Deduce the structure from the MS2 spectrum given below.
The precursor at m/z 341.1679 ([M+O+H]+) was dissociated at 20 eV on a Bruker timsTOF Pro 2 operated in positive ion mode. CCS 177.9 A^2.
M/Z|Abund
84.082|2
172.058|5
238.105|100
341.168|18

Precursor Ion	C17H23F2N2O3+
Formula	C17H22F2N2O2
Name	2-(3,4-difluorophenyl)-N-[(1R,2S)-2-(3-hydroxypyrrolidin-1-yl)cyclopentyl]acetamide
Smiles	O=C(Cc1ccc(F)c(F)c1)NC1CCCC1N1CCC(O)C1
